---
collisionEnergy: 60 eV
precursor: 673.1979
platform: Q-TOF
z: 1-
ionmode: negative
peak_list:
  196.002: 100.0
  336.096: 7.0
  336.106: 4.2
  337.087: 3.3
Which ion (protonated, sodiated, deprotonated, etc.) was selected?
[2M-H]-
What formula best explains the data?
C14H19N5OS2
Key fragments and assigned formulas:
336.096 C14H18N5OS2-; 196.002 C7H6N3S2-
Substructures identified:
tertiary amine, urea, piperidine, thiophene
Which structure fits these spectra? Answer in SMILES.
C1CC(NC(=O)Nc2nc(-c3sccc3C)ns2)CCN1C
Compound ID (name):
1-(1-methylpiperidin-4-yl)-3-[3-(3-methylthiophen-2-yl)-1,2,4-thiadiazol-5-yl]urea
